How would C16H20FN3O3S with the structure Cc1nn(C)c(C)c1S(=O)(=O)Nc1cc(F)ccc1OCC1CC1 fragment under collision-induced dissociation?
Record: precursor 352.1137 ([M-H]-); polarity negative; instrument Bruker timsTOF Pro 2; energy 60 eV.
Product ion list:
# over 30%
109.0768 [C6H9N2-]
# 5 to 30%
107.0609 [C6H7N2-] / 108.0686 / 157.0077 [C5H5N2O2S-] / 173.0393 [C6H9N2O2S-]
# up to 5%
77.9643 [NO2S-] / 78.9725 [HNO2S-] / 79.9810 [H2NO2S-] / 94.0523 / 124.0320 / 136.0203 [C7H3FNO-] / 172.0320 / 173.0247 / 203.0503 / 203.0626 / 217.0785 / 218.0725
CCS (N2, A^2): 189.6
